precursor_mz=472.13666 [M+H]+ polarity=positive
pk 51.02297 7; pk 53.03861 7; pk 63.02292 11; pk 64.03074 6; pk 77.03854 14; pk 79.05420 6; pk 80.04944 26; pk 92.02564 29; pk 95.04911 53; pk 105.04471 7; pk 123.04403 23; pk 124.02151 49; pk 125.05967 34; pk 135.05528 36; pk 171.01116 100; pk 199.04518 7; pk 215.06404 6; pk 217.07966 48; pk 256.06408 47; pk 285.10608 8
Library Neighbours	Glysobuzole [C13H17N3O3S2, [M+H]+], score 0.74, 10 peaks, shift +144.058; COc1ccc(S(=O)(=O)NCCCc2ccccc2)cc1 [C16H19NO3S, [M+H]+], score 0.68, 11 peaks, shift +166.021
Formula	C23H25N3O4S2
Precursor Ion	C23H26N3O4S2+
Fragments	171.01116 C7H7O3S+; 124.02151 C6H6NS+; 95.04911 C6H7O+
Diagnostic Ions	77.03854 = phenyl
Groups	amide; methoxy; aniline nitrogen; sulfonamide; benzene ring
Smiles	COc1ccc(S(=O)(=O)NCCCC(=O)Nc2ccc(Sc3ccc(N)cc3)cc2)cc1
Name	BI-6C9
Instrument	Orbitrap ID-X, MSn scans merged into one pseudo-MS2
Collision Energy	merged NCE 15/20/40/60
